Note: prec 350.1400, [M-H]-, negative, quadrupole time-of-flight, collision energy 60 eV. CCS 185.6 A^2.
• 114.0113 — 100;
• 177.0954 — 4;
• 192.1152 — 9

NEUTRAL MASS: 351.1462
CANDIDATE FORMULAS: C13H22F5NO4 (+1.1 ppm), C16H22ClN5O2 (+3.1 ppm), C9H24F3N7S2 (-4.0 ppm), C22H22FNS (+4.5 ppm), C21H22ClN3 (-8.4 ppm); 59 CHNOPSFCl formulas within 10 ppm
FORMULA: C16H22ClN5O2
PRECURSOR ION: C16H21ClN5O2-
FRAGMENTS: 114.0113 C5H5ClN-
GROUPS: amide, aryl chloride
SMILES: Cn1cc(Cl)cc1C(=O)NC1CCCCC1Cc1n[nH]c(=O)n1C
